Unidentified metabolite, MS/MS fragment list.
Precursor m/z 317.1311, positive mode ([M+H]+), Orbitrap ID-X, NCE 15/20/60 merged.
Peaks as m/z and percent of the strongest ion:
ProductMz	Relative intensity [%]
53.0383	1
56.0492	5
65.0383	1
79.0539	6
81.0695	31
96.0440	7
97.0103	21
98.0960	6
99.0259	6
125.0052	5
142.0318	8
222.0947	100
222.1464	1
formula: C17H20N2O2S
groups: amide, pyridine, thiophene
smiles: O=C(Cc1cccs1)NC1CCC(Oc2ccccn2)CC1
